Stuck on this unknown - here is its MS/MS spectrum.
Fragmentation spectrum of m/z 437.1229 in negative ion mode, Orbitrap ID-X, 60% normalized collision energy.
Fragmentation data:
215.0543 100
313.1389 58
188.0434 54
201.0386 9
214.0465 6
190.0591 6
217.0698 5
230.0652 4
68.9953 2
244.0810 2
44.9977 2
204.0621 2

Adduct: [M+HCOO]-
Exact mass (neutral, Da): 392.1242
Proposed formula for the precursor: C15H20F3N6O4S-
Which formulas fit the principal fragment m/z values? 313.1389 C13H16F3N6-
State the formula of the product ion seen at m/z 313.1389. C13H16F3N6-
Interpret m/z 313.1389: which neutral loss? C2H4O4S
Formula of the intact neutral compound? C14H19F3N6O2S
Anyone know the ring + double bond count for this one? 7
Functional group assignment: sulfonamide, pyrrolidine, trifluoromethyl
Canonical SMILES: Cc1c(NCC2CCCN2S(C)(=O)=O)nn2c(C(F)(F)F)nnc2c1C
